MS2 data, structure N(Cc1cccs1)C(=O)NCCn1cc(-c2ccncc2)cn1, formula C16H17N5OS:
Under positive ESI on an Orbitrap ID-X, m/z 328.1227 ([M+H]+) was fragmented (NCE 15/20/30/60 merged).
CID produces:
91.0538 33; 97.0102 317 (C5H5S+); 117.0569 29; 118.0647 35; 146.0709 706 (C8H8N3+); 158.0709 49 (C9H8N3+); 183.0585 83 (C8H11N2OS+); 189.1132 21 (C10H13N4+); 215.0926 167 (C11H11N4O+); 328.1225 1000 (C16H18N5OS+)
